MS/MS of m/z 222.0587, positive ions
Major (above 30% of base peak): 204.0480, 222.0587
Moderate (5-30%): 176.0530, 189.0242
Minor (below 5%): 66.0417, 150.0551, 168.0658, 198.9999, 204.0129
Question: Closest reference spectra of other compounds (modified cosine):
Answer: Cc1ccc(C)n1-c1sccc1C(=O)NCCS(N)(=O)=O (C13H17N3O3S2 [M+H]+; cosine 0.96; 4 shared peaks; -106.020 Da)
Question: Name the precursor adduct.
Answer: [M+H]+
Question: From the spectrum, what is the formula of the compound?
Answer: C11H11NO2S
Question: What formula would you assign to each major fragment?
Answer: 204.0480 C11H10NOS+; 189.0242 C10H7NOS+; 176.0530 C10H10NS+
Question: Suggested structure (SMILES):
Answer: Cc1ccc(C)n1-c1ccsc1C(=O)O
Question: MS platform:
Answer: Orbitrap ID-X
Question: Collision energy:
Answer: 20% (normalized)
